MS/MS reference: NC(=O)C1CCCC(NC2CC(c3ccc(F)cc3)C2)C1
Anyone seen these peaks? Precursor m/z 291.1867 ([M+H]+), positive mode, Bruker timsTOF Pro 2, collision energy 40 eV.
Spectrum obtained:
s [30-100%]: 81.071 [C6H9+], 83.086 [C6H11+], 109.046 [C7H6F+], 126.092 [C7H12NO+], 149.077 [C10H10F+] | m [5-30%]: 108.082, 129.071, 134.053 [C9H7F+]
